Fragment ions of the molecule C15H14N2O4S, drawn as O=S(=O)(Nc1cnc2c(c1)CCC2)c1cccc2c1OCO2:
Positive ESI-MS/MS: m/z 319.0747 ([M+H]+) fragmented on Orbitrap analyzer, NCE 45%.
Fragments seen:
107.0725 111
133.0756 24
134.0834 999
319.0745 35
